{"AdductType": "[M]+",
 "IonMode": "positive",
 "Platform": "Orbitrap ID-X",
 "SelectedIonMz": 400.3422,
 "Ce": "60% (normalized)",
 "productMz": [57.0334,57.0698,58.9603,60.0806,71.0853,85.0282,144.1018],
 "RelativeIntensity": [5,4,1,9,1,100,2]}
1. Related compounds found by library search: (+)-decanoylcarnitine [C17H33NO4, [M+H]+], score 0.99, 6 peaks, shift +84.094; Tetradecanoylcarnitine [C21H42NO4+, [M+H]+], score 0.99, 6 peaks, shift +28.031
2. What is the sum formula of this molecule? C23H46NO4+
3. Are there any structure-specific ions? 85.0282 = acylcarnitine marker, 60.0806 = protonated trimethylamine, 57.0698 = butyl cation
4. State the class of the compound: Fatty acid esters
5. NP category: Fatty acids; Fatty esters
6. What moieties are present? carboxylic acid; ester; quaternary ammonium; long alkyl chain
7. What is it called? L-Palmitoylcarnitine
8. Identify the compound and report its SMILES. CCCCCCCCCCCCCCCC(=O)OC(CC(=O)O)C[N+](C)(C)C
9. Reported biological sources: Homo sapiens
